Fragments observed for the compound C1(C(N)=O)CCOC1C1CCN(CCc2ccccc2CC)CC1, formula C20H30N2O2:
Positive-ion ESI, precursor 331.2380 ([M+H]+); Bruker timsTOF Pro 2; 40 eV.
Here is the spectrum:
s >30%: 105.0705 [C8H9+] 133.1018 [C10H13+]
m 5-30%: 91.0549 [C7H7+] 131.0862 [C10H11+] 162.1285 [C11H16N+] 211.1447 [C11H19N2O2+] 331.2379 [C20H31N2O2+]
w <5%: 79.0543 [C6H7+] 112.1124 [C7H14N+] 117.0702 [C9H9+] 156.1392 [C9H18NO+] 170.1175 [C9H16NO2+] 194.1180 [C11H16NO2+] 314.2116 [C20H28NO2+]
Collision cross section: 180.6
